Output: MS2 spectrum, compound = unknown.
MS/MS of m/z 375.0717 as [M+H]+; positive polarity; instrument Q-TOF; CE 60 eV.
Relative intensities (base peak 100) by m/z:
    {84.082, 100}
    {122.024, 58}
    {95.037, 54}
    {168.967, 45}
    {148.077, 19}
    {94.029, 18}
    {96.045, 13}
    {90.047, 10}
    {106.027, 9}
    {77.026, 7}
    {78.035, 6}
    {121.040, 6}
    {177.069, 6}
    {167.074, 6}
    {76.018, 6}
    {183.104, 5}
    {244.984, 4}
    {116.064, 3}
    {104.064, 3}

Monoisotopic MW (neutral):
374.0630
Which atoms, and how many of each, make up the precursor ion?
C18H20BrN2O2+
Annotate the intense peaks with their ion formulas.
168.967 C7H6Br+, 122.024 C6H4NO2+, 95.037 C5H5NO+, 94.029 C5H4NO+, 84.082 C5H10N+
Calculated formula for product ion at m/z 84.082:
C5H10N+
To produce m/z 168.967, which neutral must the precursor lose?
C11H14N2O2
Notable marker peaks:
84.082 = tetrahydropyridinium (piperidine type)
Which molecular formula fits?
C18H19BrN2O2
Sum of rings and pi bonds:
10
Which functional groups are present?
amide; benzene ring; pyridine; piperidine; aryl bromide
Proposed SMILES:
O=c1cc(C(=O)N2CCCCC2Cc2cccc(Br)c2)cc[nH]1
